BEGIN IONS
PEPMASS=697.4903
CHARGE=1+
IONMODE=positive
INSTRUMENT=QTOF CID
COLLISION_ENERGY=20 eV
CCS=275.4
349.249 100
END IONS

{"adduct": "[2M+H]+", "formula": "C20H32N2O3", "fragments": "349.249 C20H33N2O3+"}
